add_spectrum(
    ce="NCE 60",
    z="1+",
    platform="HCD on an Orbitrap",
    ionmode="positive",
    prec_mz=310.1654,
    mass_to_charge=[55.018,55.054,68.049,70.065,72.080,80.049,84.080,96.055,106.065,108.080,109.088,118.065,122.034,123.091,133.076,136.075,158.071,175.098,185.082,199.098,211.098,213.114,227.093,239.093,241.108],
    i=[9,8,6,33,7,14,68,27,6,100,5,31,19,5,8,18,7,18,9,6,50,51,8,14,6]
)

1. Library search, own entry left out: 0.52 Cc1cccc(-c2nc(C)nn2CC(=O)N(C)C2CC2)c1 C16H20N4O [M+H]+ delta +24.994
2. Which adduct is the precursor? [M+H]+
3. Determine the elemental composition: C17H19N5O
4. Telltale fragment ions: 70.065 = pyrrolinium (proline/pyrrolidine immonium)
5. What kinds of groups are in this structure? tertiary amine, benzene ring, pyrrolidine, pyrimidine
6. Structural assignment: Cc1cccc(-c2nc3nc(CN4CCCC4)cc(=O)n3[nH]2)c1
7. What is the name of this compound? 2-(3-METHYLPHENYL)-5-[(PYRROLIDIN-1-YL)METHYL]-4H,7H-[1,2,4]TRIAZOLO[1,5-A]PYRIMIDIN-7-ONE
